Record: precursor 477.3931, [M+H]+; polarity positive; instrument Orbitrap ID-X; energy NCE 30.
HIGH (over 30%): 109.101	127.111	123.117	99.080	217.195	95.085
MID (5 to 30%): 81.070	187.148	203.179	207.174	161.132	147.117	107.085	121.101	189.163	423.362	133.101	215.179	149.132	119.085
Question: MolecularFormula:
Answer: C30H52O4
Question: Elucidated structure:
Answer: CC1(C)CCCC(C)(C2CCC3(C)C2C(O)CC2C4(C)CCC(O)C(C)(C)C4C(O)CC23C)O1
Question: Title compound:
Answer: Panaxatriol
